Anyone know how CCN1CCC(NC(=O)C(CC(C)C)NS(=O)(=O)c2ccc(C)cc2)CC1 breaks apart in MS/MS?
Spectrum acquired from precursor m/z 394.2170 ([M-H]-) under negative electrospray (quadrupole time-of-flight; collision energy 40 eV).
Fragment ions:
dominant [over 30%]: 155.017 [C7H7O2S-], 170.028 [C7H8NO2S-], 394.218 [C20H32N3O3S-]
intermediate [5 to 30%]: 238.091 [C12H16NO2S-]
minor [up to 5%]: 91.055 [C7H7-], 106.066 [C7H8N-], 154.009
Collision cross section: 200.9
